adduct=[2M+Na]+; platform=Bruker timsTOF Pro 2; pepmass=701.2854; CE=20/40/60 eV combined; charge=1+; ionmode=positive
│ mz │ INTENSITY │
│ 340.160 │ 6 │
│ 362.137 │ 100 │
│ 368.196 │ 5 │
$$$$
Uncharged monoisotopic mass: 339.1471
Formula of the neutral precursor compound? C20H21NO4
Peak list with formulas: 362.137 C20H21NNaO4+
